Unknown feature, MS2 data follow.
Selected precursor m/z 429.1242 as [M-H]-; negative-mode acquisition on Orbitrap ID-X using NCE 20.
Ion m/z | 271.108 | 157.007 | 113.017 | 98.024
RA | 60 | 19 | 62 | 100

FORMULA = C20H22N4O5S
SMILES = COc1ccc2[nH]cc(CCNC(=O)c3sc(NC(=O)CCC(=O)O)nc3C)c2c1
NAME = EiM08-26631
